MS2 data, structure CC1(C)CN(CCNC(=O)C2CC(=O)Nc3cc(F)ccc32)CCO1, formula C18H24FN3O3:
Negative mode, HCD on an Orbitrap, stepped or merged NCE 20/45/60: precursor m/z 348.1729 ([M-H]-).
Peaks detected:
134.0407 10 C8H5FN-
146.0409 16 C9H5FN-
162.0358 19 C9H5FNO-
164.0516 100 C9H7FNO-
180.0466 8 C9H7FNO2-
190.0312 5 C10H5FNO2-
310.1311 6
348.1727 85 C18H23FN3O3-
